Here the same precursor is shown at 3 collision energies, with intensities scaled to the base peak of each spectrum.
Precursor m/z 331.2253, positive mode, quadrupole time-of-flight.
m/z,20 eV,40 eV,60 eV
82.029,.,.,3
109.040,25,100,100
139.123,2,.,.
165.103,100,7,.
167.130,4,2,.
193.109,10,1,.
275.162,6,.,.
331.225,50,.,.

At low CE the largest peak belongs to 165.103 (C9H13N2O+); by high CE, 109.040 (C5H5N2O+) is largest.
{"adduct": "[M+H]+", "fragments": "193.109 C9H13N4O+, 165.103 C9H13N2O+, 109.040 C5H5N2O+", "formula": "C17H26N6O", "smiles": "O=C(c1cn(C(C)(C)C)nc1C)N1CCCCC1c1n[nH]c(C)n1"}
